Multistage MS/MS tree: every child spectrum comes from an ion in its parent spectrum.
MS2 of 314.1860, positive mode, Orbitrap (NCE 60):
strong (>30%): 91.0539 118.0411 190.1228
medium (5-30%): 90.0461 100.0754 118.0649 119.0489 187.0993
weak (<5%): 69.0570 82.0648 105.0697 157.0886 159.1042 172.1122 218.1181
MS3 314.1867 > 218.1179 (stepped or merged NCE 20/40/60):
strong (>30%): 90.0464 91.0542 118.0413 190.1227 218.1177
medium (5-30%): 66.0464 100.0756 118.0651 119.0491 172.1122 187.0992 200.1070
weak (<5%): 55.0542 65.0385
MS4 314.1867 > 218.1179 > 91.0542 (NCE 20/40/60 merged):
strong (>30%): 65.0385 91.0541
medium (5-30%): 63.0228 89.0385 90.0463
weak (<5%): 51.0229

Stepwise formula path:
C18H24N3O2+ -(C5H8N2)-> C13H16NO2+ -(C6H9NO2)-> C7H7+
Adduct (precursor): [M+H]+. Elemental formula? C18H23N3O2. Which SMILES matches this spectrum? Cc1cc(C)n(Cc2ccc(C(=O)N3CCC(CO)C3)cc2)n1.
